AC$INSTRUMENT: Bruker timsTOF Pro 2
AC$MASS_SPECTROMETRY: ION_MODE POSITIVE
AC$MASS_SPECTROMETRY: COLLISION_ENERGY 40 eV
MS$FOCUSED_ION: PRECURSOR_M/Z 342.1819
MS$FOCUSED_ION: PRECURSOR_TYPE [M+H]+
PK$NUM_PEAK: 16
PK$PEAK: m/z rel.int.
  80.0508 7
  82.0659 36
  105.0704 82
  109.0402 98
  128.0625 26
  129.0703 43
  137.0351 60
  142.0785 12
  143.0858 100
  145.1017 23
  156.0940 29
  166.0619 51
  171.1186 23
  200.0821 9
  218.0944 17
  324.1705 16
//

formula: C19H23N3O3
smiles: COc1cc(C(=O)N2CCC(Cc3ccccc3CO)CC2)ncn1
